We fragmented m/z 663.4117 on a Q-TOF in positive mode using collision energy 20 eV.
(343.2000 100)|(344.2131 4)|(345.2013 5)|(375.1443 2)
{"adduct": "[2M+Na]+", "formula": "C18H28N2O3"}
